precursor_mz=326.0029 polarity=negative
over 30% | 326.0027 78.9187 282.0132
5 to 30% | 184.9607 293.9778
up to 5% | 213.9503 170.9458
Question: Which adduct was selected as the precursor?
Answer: [M-H]-
Question: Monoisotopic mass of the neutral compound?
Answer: 327.0106
Question: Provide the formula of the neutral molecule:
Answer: C13H14BrNO4
Question: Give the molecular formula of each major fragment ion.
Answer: 282.0132 C12H13BrNO2-; 184.9607 C7H6BrO-; 78.9187 Br-
Question: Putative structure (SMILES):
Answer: COc1cc(Br)ccc1C(=O)N1CCC(C(=O)O)C1
Question: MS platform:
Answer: Bruker timsTOF Pro 2
Question: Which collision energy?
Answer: stepped 20/40/60 eV
Question: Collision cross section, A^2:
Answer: 178.4
